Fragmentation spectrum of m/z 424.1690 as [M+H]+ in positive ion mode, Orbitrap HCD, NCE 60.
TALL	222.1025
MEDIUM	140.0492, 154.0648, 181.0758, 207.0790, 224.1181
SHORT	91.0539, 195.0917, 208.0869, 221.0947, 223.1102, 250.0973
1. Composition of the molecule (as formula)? C21H19F2N7O
2. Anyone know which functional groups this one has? amide; benzene ring; pyridine; pyrazole
3. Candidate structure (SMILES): C1Cn2c(nnc2C(F)F)CN1C(=O)c1cc(-c2ccccc2)nc2c1c(C)nn2C
